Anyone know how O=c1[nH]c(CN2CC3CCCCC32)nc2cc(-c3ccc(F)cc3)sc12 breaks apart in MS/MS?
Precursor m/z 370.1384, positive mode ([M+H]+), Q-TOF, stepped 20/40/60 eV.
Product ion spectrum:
medium, 5-30% | 229.024 [C12H6FN2S+] / 247.035 [C12H8FN2OS+] / 230.012 / 276.061 [C13H11FN3OS+] / 95.086 [C7H11+] / 204.029 / 158.041 / 124.113 [C8H14N+]
strong, 30-100% | 370.140 [C20H21FN3OS+] / 288.061 [C14H11FN3OS+] / 232.024 / 259.035 [C13H8FN2OS+]
Ion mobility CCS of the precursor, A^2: 191.9
